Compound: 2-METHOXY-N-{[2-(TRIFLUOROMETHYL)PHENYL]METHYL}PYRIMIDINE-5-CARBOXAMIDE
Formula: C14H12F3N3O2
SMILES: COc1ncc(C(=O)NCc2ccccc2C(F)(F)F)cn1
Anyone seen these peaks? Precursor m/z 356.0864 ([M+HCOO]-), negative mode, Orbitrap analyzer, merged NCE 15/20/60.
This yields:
strong (>30%): 310.0808 [C14H11F3N3O2-] 95.0243
medium (5-30%): 109.0400 44.9976
weak (<5%): 200.0322 180.0255 145.0261 94.0165 68.9950 41.9980 [CNO-]
